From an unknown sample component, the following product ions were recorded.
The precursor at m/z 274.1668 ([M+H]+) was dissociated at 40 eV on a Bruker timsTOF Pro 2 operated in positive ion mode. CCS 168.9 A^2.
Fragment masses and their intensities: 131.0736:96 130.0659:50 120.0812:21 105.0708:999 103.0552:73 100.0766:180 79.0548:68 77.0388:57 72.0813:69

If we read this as [M+H]+, the neutral should be 274.1668 - 1.0073 = 273.1595 Da.
Searched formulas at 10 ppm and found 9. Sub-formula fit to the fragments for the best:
C14H19N5O +2.1 ppm, 100%
C11H20FN5O2 -2.1 ppm, 92%
C12H24N3O2P -4.0 ppm, 92%
We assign C14H19N5O, which fits the MS/MS peaks best (+2.1 ppm; RDBE = 8).
Explained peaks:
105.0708 C8H9+, loss of C6H11N5O
103.0552 C8H7+, loss of C6H13N5O
100.0766 C5H10NO+, loss of C9H10N4
79.0548 C6H7+, loss of C8H13N5O
77.0388 C6H5+, loss of C8H15N5O; phenyl
72.0813 C4H10N+, loss of C10H10N4O
Bond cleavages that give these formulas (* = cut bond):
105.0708 *Cc1ccc(C)cc1
103.0552 *Cc1ccc(C)cc1
100.0766 *CC(=O)NC(C)C
79.0548 *c1ccc(*)cc1
Final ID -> Cc1ccc(Cc2nnn(CC(=O)NC(C)C)n2)cc1 | C14H19N5O
